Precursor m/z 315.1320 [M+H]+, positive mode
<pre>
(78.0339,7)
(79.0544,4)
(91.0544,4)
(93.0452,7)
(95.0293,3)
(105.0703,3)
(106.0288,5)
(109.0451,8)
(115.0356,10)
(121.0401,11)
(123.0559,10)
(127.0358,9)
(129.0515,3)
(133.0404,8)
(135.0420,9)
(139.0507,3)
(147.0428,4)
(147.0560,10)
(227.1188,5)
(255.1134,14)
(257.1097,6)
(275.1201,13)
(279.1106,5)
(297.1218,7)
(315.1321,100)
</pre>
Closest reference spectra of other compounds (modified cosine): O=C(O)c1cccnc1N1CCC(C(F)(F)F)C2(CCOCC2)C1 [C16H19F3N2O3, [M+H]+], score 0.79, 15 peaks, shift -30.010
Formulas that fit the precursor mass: C10H23N2O7P (+1.4 ppm), C15H17F3N2O2 (+1.6 ppm), C9H20ClFN6O3 (-7.1 ppm); 47 CHNOPSFCl formulas within 10 ppm
Molecular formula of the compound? C15H17F3N2O2
What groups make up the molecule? carboxylic acid; pyridine; piperidine; trifluoromethyl
Which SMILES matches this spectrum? O=C(O)c1cccnc1N1CCC(C(F)(F)F)C2(CCC2)C1
Instrument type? Bruker timsTOF Pro 2
CE: 20/40/60 eV combined
CCS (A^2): 164.1
